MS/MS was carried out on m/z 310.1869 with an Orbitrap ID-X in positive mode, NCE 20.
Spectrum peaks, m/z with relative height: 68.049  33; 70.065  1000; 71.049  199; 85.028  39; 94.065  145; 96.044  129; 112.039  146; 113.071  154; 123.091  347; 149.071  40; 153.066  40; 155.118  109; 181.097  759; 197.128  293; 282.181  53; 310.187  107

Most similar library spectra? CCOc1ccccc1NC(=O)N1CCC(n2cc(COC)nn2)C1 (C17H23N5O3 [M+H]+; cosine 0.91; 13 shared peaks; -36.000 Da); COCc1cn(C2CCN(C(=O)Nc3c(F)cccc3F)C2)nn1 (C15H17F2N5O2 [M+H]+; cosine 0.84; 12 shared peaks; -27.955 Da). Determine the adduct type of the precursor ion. [M+H]+. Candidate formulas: C14H31NO2S2 (0.0 ppm), C12H25F2N5S (-0.8 ppm), C9H24ClN9O (+1.3 ppm), C14H23N5O3 (-1.5 ppm), C14H26ClF2N3 (+4.2 ppm); 6 CHNOPSFCl formulas within 5 ppm. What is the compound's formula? C14H23N5O3. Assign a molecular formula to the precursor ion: C14H24N5O3+. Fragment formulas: 197.128 C10H17N2O2+; 181.097 C9H13N2O2+; 123.091 C7H11N2+; 71.049 C4H7O+; 70.065 C4H8N+. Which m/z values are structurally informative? 70.065 = pyrrolinium (proline/pyrrolidine immonium). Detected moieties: methoxy; urea; pyrrolidine. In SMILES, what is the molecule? COCc1cn(C2CCN(C(=O)NC3CCOCC3)C2)nn1.
